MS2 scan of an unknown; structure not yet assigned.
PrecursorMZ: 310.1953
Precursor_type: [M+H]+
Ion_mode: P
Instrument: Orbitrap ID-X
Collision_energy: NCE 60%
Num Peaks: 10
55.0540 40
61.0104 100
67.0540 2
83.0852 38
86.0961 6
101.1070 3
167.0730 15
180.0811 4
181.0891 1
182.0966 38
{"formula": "C16H27N3OS", "smiles": "Cc1nc(C2(NCCSC3CCCCC3)CCCC2)no1"}
